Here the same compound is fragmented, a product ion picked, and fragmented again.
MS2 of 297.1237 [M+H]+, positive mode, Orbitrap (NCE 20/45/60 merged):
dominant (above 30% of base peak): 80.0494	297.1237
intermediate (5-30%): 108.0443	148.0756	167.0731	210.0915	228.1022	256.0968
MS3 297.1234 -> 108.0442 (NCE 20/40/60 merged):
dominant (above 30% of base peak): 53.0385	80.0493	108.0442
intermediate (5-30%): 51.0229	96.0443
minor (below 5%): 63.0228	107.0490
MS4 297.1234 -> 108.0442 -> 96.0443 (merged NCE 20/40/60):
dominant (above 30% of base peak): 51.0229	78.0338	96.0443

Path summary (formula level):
C17H17N2O3+ -(C11H11NO2)-> C6H6NO+ -(C)-> C5H6NO+
formula: C17H16N2O3
smiles: Cc1noc(C)c1-c1cc(O)cc(C(O)c2cccnc2)c1
name: OXFBD04
